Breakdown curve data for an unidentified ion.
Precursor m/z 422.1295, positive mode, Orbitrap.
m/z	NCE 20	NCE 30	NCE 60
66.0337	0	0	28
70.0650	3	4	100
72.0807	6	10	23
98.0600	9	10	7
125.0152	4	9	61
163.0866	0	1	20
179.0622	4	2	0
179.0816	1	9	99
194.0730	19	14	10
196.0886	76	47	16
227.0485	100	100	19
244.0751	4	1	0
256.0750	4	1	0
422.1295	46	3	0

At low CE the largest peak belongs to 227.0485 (C9H11N2O3S+); by high CE, 70.0650 (C4H8N+) is largest.
Adduct: [M+H]+
Formula: C20H24ClN3O3S
Smiles: O=C(c1cc(S(=O)(=O)N2CCCC2Cc2ccccc2Cl)c[nH]1)N1CCCC1
